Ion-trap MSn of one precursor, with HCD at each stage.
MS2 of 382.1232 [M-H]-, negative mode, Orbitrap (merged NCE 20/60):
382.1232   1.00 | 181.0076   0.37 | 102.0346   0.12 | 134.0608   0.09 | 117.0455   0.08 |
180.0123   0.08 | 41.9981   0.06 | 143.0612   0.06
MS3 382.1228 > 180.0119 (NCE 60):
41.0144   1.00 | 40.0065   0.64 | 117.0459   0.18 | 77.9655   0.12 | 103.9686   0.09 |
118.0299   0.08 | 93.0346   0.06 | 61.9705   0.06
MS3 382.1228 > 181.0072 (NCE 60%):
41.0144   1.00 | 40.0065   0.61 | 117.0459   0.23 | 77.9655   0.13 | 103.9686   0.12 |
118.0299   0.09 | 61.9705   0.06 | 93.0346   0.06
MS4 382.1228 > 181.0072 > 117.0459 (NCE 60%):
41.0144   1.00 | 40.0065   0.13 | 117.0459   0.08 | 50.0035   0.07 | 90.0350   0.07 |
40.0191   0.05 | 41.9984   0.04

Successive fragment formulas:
C20H20N3O3S- -(C12H14N2O)-> C8H6NO2S-
C20H20N3O3S- -(C13H15NO)-> C7H5N2O2S- -(O2S)-> C7H5N2-
formula	C20H21N3O3S
smiles	Cc1ccc(C(=O)N2CCC(N=C3NS(=O)(=O)c4ccccc43)CC2)cc1
